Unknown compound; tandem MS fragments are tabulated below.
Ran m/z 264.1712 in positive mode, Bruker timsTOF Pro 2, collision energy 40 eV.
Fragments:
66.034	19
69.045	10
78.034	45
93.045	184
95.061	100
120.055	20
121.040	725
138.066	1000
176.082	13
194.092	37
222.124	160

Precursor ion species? [M+H]+. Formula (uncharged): C14H21N3O2. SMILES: CC(C)Nc1ccc(C(=O)NC2(C)CCOC2)cn1. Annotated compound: N-(3-methyloxolan-3-yl)-6-[(propan-2-yl)amino]pyridine-3-carboxamide.
